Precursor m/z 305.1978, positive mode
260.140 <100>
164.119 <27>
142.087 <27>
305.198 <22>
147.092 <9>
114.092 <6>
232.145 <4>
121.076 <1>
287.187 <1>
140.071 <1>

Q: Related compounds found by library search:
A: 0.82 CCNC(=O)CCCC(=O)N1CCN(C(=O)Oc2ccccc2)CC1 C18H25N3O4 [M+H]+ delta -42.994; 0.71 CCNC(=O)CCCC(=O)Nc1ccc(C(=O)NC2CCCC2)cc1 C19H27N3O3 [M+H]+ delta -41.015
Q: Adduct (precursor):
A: [M+H]+
Q: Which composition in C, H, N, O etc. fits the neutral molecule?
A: C16H24N4O2
Q: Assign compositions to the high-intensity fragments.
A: 260.140 C14H18N3O2+, 232.145 C13H18N3O+, 164.119 C9H14N3+, 147.092 C9H11N2+, 142.087 C7H12NO2+, 114.092 C6H12NO+
Q: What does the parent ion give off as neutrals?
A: C2H7N (dimethylamine or ethylamine) to 260.140
Q: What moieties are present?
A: amide, pyridine, piperazine
Q: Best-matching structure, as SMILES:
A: CCNC(=O)CCCC(=O)N1CCN(c2ccccn2)CC1
Q: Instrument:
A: Bruker timsTOF Pro 2
Q: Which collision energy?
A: 20 eV
Q: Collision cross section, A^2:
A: 169.2
